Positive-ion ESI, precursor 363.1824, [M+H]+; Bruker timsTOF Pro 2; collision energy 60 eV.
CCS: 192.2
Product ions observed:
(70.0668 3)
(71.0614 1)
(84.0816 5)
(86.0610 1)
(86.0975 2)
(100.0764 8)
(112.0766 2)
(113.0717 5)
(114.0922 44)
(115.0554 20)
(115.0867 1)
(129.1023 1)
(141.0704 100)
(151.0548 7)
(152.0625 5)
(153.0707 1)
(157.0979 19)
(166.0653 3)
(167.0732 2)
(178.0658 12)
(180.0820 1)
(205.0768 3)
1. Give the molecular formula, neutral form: C21H22N4O2
2. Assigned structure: N#Cc1nc(Cc2cccc3ccccc23)oc1NCCN1CCOCC1
